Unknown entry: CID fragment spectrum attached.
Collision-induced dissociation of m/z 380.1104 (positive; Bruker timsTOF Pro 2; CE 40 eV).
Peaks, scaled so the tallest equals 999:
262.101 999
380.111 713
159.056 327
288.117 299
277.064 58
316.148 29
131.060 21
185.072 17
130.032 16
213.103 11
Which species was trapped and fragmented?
[M+H]+
Neutral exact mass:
379.1024
Parent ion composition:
C17H22N3O3S2+
Neutral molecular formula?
C17H21N3O3S2
Compound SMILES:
Cc1nc2cc(C(=O)N3CCSCC3)ccc2n1C1CCS(=O)(=O)C1
